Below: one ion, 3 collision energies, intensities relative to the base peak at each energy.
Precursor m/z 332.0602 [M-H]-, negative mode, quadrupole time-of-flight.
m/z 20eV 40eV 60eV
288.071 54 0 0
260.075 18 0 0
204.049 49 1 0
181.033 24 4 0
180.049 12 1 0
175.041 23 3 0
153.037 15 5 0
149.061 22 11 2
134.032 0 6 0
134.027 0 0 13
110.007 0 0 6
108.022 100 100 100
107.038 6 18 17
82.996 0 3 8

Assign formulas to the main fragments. 288.071 C15H14NO3S-; 260.075 C14H14NO2S-; 181.033 C9H9O2S-; 180.049 C9H10NOS-; 175.041 C10H7O3-; 149.061 C9H9O2-; 108.022 C6H4O2-. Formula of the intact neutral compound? C16H15NO5S. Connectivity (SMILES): CC1Oc2ccccc2OC1C(=O)NCc1ccc(C(=O)O)s1.
